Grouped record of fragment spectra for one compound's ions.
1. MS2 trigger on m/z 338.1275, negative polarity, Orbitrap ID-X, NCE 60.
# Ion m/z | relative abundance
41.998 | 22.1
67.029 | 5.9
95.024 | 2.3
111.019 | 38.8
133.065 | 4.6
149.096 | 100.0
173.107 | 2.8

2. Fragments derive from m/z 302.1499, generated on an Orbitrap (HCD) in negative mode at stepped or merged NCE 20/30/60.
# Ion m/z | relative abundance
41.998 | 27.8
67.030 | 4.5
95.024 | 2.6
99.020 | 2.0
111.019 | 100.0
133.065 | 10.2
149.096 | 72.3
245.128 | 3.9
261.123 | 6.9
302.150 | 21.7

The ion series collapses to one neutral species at 303.1581 from 338.1275 as [M+Cl]-, 303.1572 from 302.1499 as [M-H]-.
- Which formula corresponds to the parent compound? C16H21N3O3
- Interpreted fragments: from the [M-H]- precursor, 149.096 C10H13O-, 133.065 C9H9O-, 111.019 C4H3N2O2-, 67.030 C3H3N2-, 41.998 CNO-
- Identified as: 2-(4-tert-butylphenoxy)-N-(4-methyl-1,2,5-oxadiazol-3-yl)propanamide
- Suggested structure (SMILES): C(=O)(Nc1nonc1C)C(C)Oc1ccc(C(C)(C)C)cc1
